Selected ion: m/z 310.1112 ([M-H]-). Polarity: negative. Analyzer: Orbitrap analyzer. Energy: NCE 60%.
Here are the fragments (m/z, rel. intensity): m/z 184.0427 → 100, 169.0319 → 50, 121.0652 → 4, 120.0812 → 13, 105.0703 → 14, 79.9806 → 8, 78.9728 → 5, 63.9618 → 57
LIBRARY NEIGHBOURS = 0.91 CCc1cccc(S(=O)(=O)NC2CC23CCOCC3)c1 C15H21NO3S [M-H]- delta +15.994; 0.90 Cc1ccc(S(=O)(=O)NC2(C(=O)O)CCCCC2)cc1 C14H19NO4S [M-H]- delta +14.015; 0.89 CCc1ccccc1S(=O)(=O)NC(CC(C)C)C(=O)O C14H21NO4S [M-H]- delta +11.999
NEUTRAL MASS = 311.1191
FORMULA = C15H21NO4S
GROUPS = carboxylic acid, sulfonamide, benzene ring
SMILES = Cc1ccc(C)c(S(=O)(=O)NC2(C(=O)O)CCCCC2)c1
